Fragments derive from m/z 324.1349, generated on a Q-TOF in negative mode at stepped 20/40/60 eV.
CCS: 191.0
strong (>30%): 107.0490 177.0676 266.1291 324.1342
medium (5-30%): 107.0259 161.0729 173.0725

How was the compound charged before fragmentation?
[M-H]-
Formula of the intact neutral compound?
C18H19N3O3
Compound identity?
N-{5-[2-(4-methylphenoxy)acetamido]pyridin-2-yl}cyclopropanecarboxamide
Canonical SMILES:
Cc1ccc(OCC(=O)Nc2ccc(NC(=O)C3CC3)nc2)cc1
